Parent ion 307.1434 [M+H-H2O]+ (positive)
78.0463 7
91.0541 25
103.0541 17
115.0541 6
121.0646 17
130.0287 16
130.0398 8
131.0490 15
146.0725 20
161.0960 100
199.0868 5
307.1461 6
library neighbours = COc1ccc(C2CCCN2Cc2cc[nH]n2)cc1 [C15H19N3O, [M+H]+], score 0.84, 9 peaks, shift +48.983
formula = C19H20N2O3
precursor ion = C19H19N2O2+
fragments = 161.0960 C11H13O+; 146.0725 C10H10O+; 121.0646 C8H9O+; 103.0541 C8H7+; 91.0541 C7H7+
groups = amide; alcohol; methoxy; nitrile; benzene ring
smiles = c1ccc(C(=O)NCC(C)(O)Cc2ccc(OC)cc2)cc1C#N
instrument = Orbitrap ID-X, MSn scans merged into one pseudo-MS2
collision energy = NCE 15/20/40/60 merged
